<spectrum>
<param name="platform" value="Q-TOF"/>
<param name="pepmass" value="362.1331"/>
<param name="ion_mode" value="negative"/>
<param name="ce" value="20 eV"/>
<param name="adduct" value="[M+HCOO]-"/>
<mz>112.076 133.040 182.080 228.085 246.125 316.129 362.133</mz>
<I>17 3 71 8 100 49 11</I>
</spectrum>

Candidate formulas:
C14H18F3N3O2 (-0.7 ppm), C13H26Cl2FNO2 (+7.7 ppm), C10H14F3N9 (+7.8 ppm); 38 CHNOPSFCl formulas within 10 ppm
Provide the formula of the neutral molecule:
C14H18F3N3O2
Which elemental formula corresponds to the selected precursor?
C15H19F3N3O4-
What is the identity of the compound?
N-[(pyridin-3-yl)methyl]-4-(2,2,2-trifluoro-1-hydroxyethyl)piperidine-1-carboxamide
Structure, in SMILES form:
C1(C(O)C(F)(F)F)CCN(C(=O)NCc2cccnc2)CC1
